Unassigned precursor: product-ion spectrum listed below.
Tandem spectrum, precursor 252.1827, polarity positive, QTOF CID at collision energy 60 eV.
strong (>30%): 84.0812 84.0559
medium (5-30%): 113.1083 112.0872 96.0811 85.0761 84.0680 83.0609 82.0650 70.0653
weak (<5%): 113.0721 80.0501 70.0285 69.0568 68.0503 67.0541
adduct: [M+H]+
formula: C12H21N5O
groups: lactam, tertiary amine, piperazine
name: 3-ethyl-4-[(1-ethyl-4-methyl-1H-1,2,3-triazol-5-yl)methyl]piperazin-2-one
smiles: CCC1C(=O)NCCN1Cc1c(C)nnn1CC
